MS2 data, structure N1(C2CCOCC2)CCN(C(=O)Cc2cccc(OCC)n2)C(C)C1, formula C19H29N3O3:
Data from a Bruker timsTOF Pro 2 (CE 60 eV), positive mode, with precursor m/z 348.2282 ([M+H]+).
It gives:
intense [over 30%]: 80.050; 108.045; 136.040; 136.076
moderate [5 to 30%]: 77.039; 81.034; 91.055; 93.070; 98.084; 101.108; 113.108
faint [up to 5%]: 84.081; 92.050; 108.081; 135.056
Ion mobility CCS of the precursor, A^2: 186.2
